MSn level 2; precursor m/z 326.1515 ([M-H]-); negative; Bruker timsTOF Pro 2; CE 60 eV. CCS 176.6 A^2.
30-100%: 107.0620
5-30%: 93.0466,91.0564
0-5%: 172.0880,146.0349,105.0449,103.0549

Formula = C18H21N3O3
Groups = carboxylic acid; amide; benzene ring; imidazole
Smiles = CCN(C(=O)c1cnc2n1CCC2)C(Cc1ccccc1)C(=O)O
Name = 2-(N-ethyl-1-{5H,6H,7H-pyrrolo[1,2-a]imidazol-3-yl}formamido)-3-phenylpropanoic acid
